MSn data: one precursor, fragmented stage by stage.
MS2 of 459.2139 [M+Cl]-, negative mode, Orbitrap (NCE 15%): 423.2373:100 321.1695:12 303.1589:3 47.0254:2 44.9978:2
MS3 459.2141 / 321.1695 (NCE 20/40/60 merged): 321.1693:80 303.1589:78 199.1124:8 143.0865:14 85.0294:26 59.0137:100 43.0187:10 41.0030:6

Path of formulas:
C23H36ClO7-, minus C5H11ClO2 gives C18H25O5-
{"formula": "C23H36O7", "smiles": "CCC(C)C(=O)OC1CC(O)C=C2C=CC(C)C(CCC(O)CC(O)CC(=O)O)C21", "name": "pravastatin", "main_family": "Trichocomaceae"}
